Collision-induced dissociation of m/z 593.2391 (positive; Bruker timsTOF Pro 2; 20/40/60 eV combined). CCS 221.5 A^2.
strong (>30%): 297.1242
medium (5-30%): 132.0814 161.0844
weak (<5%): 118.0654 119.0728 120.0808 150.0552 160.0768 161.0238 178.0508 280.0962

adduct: [2M+H]+
formula: C17H16N2O3
fragments: 297.1242 C17H17N2O3+, 132.0814 C9H10N+, 119.0728 C8H9N+
groups: amide, benzene ring
smiles: NC(=O)c1ccc(OCC(=O)N2CCc3ccccc32)cc1
